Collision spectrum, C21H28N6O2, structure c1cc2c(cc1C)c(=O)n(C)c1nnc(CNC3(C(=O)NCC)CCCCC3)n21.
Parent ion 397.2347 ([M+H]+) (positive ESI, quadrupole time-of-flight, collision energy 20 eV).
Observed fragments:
mz: 98.097 y: 0.09 ann: C6H12N+
mz: 183.150 y: 0.11 ann: C10H19N2O+
mz: 215.094 y: 0.17 ann: C11H11N4O+
mz: 227.093 y: 0.35 ann: C12H11N4O+
mz: 324.183 y: 1.00 ann: C18H22N5O+
mz: 352.178 y: 0.04 ann: C19H22N5O2+
mz: 397.236 y: 0.17 ann: C21H29N6O2+
Ion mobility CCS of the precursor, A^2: 201.7
